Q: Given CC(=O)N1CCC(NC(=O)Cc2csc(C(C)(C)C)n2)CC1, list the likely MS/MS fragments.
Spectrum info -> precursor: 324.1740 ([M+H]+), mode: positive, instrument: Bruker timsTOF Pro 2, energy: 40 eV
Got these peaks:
>30%: 84.082,126.092,154.069,182.064 | 5-30%: 98.007,143.119 | <5%: 112.022,199.091,324.175
